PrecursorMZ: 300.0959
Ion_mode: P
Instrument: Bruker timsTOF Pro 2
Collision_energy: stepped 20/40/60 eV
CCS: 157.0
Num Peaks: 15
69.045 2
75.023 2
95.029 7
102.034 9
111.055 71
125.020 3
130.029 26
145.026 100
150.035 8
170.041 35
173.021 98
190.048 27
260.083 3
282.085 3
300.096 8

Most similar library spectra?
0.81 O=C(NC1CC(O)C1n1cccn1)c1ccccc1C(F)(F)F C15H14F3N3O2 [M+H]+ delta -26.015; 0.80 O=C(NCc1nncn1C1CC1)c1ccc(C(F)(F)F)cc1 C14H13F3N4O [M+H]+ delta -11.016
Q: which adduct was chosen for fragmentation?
[M+H]+
Which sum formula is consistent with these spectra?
C13H12F3N3O2
The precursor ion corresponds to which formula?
C13H13F3N3O2+
Which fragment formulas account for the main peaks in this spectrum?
190.048 C8H7F3NO+, 173.021 C8H4F3O+, 170.041 C8H6F2NO+, 150.035 C8H5FNO+, 145.026 C7H4F3+, 130.029 C8H4NO+, 111.055 C5H7N2O+, 102.034 C7H4N+
Rings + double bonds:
8
Report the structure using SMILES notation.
Cc1noc(CCNC(=O)c2ccccc2C(F)(F)F)n1
